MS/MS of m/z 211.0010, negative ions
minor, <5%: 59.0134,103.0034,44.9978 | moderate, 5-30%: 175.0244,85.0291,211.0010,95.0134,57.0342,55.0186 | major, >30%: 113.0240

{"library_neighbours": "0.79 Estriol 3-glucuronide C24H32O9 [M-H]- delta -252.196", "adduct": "[M+Cl]-", "candidate_formulas": "C6H8O6 (-2.8 ppm), C5H3F3N4 (+3.5 ppm), C7H9FO2S (+4.9 ppm)", "formula": "C6H8O6", "fragments": "175.0244 C6H7O6-; 113.0240 C5H5O3-; 85.0291 C4H5O2-", "diagnostic_ions": "59.0134 = acetate or sugar cross-ring ion", "class": "Lactones / Gamma butyrolactones", "np_class": "Carbohydrates; Saccharides", "smiles": "O1C(=O)C(O)C(O)C1C(O)C=O", "name": "D-Glucurono-3,6-lactone", "main_genus": "Homo", "instrument": "Orbitrap ID-X", "collision_energy": "merged NCE 15/20/60"}
